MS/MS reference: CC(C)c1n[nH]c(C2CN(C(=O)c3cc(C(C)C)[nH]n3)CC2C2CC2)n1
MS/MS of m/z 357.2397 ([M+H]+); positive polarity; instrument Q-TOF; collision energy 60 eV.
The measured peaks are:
Large [>30%]: m/z 137.0719
Medium [5-30%]: m/z 94.0530 / 122.0483 / 192.1501
Small [<5%]: m/z 112.0878 / 138.1035 / 150.1035 / 162.1034
